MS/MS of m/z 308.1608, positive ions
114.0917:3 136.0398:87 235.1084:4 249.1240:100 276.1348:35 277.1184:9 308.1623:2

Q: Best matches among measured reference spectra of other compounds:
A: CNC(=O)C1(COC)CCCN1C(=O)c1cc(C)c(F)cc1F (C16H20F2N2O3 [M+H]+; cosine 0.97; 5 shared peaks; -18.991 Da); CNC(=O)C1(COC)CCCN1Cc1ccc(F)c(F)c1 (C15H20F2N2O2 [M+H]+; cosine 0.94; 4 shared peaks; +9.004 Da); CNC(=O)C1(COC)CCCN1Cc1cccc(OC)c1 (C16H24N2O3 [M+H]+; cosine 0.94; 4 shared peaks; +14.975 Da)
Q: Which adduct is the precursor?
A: [M+H]+
Q: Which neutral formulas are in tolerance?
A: C15H27ClFNS (-0.5 ppm), C15H21N3O4 (+1.0 ppm), C14H26ClNO4 (-4.9 ppm), C13H26FN3S2 (-5.5 ppm), C13H18FN7O (-7.0 ppm); 22 CHNOPSFCl formulas within 10 ppm
Q: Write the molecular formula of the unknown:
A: C15H21N3O4
Q: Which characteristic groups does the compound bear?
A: amide; methoxy; pyridine; pyrrolidine
Q: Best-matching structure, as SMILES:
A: CNC(=O)C1(COC)CCCN1C(=O)c1cccnc1OC
Q: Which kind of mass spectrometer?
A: Bruker timsTOF Pro 2
Q: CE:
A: 20 eV
Q: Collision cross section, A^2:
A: 166.4
